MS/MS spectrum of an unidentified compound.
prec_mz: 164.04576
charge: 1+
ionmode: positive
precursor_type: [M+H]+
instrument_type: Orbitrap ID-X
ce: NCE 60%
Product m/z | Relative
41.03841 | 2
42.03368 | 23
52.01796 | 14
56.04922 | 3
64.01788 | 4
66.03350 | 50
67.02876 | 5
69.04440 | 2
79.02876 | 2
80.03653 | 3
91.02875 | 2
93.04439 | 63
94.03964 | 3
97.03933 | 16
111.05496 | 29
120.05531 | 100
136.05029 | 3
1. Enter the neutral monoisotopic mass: 163.0382
2. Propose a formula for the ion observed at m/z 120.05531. C6H6N3+
3. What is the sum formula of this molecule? C7H5N3O2
4. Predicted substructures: carboxylic acid; imidazole
5. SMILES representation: O=C(O)c1nccn2ccnc12
6. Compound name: Imidazo[1,2-a]pyrazine-8-carboxylic acid
